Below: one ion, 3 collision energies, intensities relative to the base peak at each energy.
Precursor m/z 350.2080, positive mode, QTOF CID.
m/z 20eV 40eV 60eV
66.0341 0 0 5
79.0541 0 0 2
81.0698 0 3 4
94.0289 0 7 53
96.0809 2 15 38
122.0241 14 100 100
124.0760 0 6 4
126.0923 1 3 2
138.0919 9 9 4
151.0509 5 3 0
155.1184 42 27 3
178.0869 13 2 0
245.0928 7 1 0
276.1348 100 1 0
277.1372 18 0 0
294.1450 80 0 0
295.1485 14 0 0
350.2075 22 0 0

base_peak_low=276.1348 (C14H18N3O3+); base_peak_high=122.0241 (C6H4NO2+)
ADDUCT: [M+H]+
FRAGMENTS: 294.1450 C14H20N3O4+; 276.1348 C14H18N3O3+; 178.0869 C10H12NO2+; 155.1184 C8H15N2O+; 122.0241 C6H4NO2+; 96.0809 C6H10N+; 94.0289 C5H4NO+
FORMULA: C18H27N3O4
SMILES: O=C(CC1(O)CCCN(C(=O)c2cccnc2OCC(C)C)C1)NC
